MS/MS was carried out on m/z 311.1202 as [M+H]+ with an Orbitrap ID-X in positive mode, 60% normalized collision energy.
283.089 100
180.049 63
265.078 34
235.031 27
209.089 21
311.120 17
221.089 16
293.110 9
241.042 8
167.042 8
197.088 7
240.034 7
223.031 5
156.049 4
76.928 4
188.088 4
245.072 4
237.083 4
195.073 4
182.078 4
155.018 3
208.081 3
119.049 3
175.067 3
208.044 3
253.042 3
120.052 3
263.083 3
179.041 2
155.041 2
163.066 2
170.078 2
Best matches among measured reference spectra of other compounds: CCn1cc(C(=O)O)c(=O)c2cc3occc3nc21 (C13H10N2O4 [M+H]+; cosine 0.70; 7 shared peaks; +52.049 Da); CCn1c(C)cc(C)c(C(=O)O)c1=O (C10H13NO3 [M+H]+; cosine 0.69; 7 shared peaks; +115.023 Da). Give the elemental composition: C15H16F2N2O3. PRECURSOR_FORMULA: C15H17F2N2O3+. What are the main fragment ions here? 293.110 C15H15F2N2O2+, 283.089 C13H13F2N2O3+, 265.078 C13H11F2N2O2+, 241.042 C10H7F2N2O3+, 235.031 C11H5F2N2O2+, 221.089 C12H11F2N2+, 209.089 C11H11F2N2+, 197.088 C10H11F2N2+. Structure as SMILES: CCCNc1c(F)cc2c(=O)c(C(=O)O)cn(CC)c2c1F.
